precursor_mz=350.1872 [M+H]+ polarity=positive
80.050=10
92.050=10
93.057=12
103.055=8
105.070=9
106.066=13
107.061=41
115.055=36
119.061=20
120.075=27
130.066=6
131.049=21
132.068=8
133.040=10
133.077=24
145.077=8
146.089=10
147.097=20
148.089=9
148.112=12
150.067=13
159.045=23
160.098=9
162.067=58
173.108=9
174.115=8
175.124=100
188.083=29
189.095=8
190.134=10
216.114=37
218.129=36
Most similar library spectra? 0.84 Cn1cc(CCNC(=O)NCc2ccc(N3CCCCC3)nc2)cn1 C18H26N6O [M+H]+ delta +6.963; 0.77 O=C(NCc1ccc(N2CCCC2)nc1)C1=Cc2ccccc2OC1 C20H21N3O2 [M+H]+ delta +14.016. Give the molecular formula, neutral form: C21H23N3O2. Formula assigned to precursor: C21H24N3O2+. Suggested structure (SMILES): O=C(NCc1ccc(N2CCCCC2)nc1)C1=Cc2ccccc2OC1. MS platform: Bruker timsTOF Pro 2. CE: 60 eV. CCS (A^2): 196.7.
